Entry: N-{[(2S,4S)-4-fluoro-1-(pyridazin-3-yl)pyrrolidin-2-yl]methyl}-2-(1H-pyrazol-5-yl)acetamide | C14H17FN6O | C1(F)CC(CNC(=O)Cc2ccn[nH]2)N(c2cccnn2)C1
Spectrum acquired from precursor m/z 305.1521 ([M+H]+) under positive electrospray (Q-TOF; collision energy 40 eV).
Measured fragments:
81.0460;81|82.0662;68|109.0406;57|132.0563;28|160.0879;411|180.0939;999|197.1204;48
Ion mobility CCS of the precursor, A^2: 168.4
